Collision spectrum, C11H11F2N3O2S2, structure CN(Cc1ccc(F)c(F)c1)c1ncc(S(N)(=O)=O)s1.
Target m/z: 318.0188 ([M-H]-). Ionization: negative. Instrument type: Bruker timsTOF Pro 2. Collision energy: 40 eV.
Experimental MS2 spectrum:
(70.9845, 35) (77.9661, 562) (78.9741, 400) (79.9404, 223) (111.9980, 1000) (126.0138, 219) (127.0207, 180) (134.9457, 171) (149.9565, 189) (190.9835, 304)
CCS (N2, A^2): 173.9
